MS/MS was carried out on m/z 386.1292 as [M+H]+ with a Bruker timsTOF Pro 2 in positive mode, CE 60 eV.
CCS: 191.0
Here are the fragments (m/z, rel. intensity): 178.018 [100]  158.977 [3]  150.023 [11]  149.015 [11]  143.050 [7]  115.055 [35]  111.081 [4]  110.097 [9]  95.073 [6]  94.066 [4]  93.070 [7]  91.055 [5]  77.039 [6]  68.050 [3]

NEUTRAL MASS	385.1211
FORMULA	C19H25Cl2NO3
GROUPS	amide; alcohol; benzene ring; aryl chloride
SMILES	CCOC1CC(O)(CNC(=O)C2CC2c2cccc(Cl)c2Cl)C1(C)C
NAME	2-(2,3-dichlorophenyl)-N-[(3-ethoxy-1-hydroxy-2,2-dimethylcyclobutyl)methyl]cyclopropane-1-carboxamide
